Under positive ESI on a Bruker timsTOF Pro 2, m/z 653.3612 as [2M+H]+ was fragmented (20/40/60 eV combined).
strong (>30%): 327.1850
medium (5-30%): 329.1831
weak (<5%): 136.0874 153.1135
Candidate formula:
C15H26N4O2S
What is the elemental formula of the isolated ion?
C30H53N8O4S2+
Annotate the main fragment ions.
327.1850 C15H27N4O2S+, 136.0874 C7H10N3+
Compound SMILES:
O=S(=O)(CCC1CCCCC1)NCc1nnc2n1CCCC2
